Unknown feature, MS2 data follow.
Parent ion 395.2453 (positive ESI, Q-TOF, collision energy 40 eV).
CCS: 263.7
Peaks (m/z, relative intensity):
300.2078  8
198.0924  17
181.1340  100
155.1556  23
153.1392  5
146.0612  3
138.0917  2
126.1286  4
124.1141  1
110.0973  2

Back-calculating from [M+H]+, 395.2453 - 1.0073 yields a neutral mass of 394.2380 Da.
46 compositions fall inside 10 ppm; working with C23H30N4O2 (+2.9 ppm; RDBE 11).
Peak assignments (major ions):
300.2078 C18H26N3O+, loss of C5H5NO
198.0924 C13H12NO+, loss of C10H19N3O
181.1340 C10H17N2O+, loss of C13H14N2O
155.1556 C9H19N2+, loss of C14H12N2O2
153.1392 C9H17N2+, loss of C14H14N2O2
126.1286 C8H16N+, loss of C15H15N3O2
Substructures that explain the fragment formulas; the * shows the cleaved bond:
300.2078 *Cc1ccc(CNC(=O)N2CCC3(CCCN(C)C3)C2)cc1
198.0924 *Cc1ccc(Cn2ccccc2=O)cc1
181.1340 *C(=O)N1CCC2(CCCN(C)C2)C1
155.1556 *N1CCC2(CCCN(C)C2)C1
Identified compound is 7-methyl-N-({4-[(2-oxo-1,2-dihydropyridin-1-yl)methyl]phenyl}methyl)-2,7-diazaspiro[4.5]decane-2-carboxamide; C23H30N4O2; CN1CCCC2(CCN(C(=O)NCc3ccc(Cn4ccccc4=O)cc3)C2)C1
